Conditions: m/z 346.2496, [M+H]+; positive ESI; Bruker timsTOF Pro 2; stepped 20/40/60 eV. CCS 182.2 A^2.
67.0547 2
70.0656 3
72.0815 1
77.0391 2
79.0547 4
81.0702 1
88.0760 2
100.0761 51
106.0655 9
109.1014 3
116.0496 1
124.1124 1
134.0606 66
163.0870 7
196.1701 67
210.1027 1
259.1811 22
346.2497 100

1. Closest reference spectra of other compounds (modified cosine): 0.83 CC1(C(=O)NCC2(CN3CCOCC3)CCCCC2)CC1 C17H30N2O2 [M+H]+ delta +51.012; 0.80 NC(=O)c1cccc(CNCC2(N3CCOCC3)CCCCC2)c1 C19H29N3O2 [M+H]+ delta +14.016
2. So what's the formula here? C20H31N3O2
3. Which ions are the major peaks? 196.1701 C12H22NO+, 134.0606 C8H8NO+, 100.0761 C5H10NO+
4. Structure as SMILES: NC(=O)c1cccc(CNCC2(CN3CCOCC3)CCCCC2)c1
5. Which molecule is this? 3-{[({1-[(morpholin-4-yl)methyl]cyclohexyl}methyl)amino]methyl}benzamide
